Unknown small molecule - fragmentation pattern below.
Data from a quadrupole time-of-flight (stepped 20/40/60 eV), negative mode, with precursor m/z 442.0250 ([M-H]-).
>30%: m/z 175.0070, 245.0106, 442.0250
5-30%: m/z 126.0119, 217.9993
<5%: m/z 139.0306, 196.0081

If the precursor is [M-H]-, then M = 442.0250 + 1.0073 = 443.0323 Da.
Mass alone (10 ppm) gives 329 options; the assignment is C18H13ClF3N3O3S, error +1.0 ppm, RDBE 12.
Going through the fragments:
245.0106 C10H5ClF3N2-, loss of C8H7NO3S
175.0070 C9H4ClN2-, loss of C9H8F3NO3S
Fragment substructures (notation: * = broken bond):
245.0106 *c1cnn(-c2ccc(Cl)cc2)c1C(F)(F)F
175.0070 *c1cnn(-c2ccc(Cl)cc2)c1*
Structure: CS(=O)(=O)c1ccc(NC(=O)c2cnn(-c3ccc(Cl)cc3)c2C(F)(F)F)cc1 (C18H13ClF3N3O3S).
